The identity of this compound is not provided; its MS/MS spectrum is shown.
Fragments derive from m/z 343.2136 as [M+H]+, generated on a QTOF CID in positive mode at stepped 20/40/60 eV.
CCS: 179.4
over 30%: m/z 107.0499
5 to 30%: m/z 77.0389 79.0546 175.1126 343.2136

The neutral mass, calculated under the [M+H]+ assumption, is 343.2136 - 1.0073 = 342.2063 Da.
formula_candidates=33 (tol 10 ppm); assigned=C19H26N4O2; error=+2.2 ppm; rdbe=9
Peak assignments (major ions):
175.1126 C12H15O+, loss of C7H12N4O
107.0499 C7H7O+, loss of C12H20N4O
79.0546 C6H7+, loss of C13H20N4O2
77.0389 C6H5+, loss of C13H22N4O2; phenyl
Compound: 1-{[2-(cyclopentyloxy)phenyl]methyl}-3-[(1H-1,2,3-triazol-1-yl)methyl]pyrrolidin-3-ol. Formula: C19H26N4O2. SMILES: C1CN(Cc2ccccc2OC2CCCC2)CC1(O)Cn1ccnn1.
